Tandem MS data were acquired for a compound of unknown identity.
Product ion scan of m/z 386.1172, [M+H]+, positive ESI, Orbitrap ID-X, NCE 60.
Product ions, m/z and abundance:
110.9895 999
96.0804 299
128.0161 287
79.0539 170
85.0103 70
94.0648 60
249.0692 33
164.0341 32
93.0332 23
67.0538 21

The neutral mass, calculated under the [M+H]+ assumption, is 386.1172 - 1.0073 = 385.1099 Da.
Mass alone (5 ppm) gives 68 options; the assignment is C19H19N3O4S, error +0.8 ppm, RDBE 12.
Breaking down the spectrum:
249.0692 C12H13N2O2S+, loss of C7H7NO2
164.0341 C8H6NO3+, loss of C11H14N2OS
128.0161 C5H6NOS+, loss of C14H14N2O3
110.9895 C5H3OS+, loss of C14H17N3O3
96.0804 C6H10N+, loss of C13H10N2O4S
94.0648 C6H8N+, loss of C13H12N2O4S
85.0103 C4H5S+, loss of C15H15N3O4
79.0539 C6H7+, loss of C13H13N3O4S
Annotation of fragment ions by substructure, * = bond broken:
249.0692 *C(=O)N1CC2CC(NC(=O)c3cccs3)C1C2
164.0341 *C(=O)Nc1ccc2c(c1)OCO2
128.0161 *NC(=O)c1cccs1
110.9895 *C(=O)c1cccs1
Answer: C19H19N3O4S, O=C(NC1CC2CC1N(C(=O)Nc1ccc3c(c1)OCO3)C2)c1cccs1
